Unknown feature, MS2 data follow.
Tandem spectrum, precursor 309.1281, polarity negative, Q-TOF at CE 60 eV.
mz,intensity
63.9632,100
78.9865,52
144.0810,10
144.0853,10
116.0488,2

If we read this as [M-H]-, the neutral should be 309.1281 + 1.0073 = 310.1354 Da.
For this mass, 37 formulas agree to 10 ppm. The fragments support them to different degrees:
C15H22N2O3S +0.8 ppm, 100%
C9H23N6O2PS +4.2 ppm, 99%
C8H19FN8O2S +5.8 ppm, 99%
Coverage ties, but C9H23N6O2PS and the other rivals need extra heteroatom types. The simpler C15H22N2O3S is right (+0.8 ppm; RDBE 6).
Product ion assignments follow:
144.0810 C10H10N-, loss of C5H11NO3S
78.9865 CH3O2S-, loss of C14H18N2O
63.9632 O2S-, loss of C15H21N2O
ID: Cc1cccc(CC)c1NCC(=O)NC1CCS(=O)(=O)C1  FORMULA: C15H22N2O3S
